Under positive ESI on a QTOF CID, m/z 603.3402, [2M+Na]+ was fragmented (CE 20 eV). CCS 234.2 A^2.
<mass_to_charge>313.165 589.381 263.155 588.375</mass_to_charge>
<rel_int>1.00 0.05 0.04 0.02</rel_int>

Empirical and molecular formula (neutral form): C15H22N4O2. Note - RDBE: 7.
